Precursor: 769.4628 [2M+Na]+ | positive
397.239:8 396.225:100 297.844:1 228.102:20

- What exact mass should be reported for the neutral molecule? 373.2365
- From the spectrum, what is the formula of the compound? C21H31N3O3
- What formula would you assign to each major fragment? 396.225 C21H31N3NaO3+, 228.102 C14H14NO2+
- Annotated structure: CC1CCN(CCNC(=O)N2CCCC2c2cccc3c2OCCO3)CC1
- Instrument: Bruker timsTOF Pro 2
- Collision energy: 60 eV
- Collision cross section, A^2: 276.9
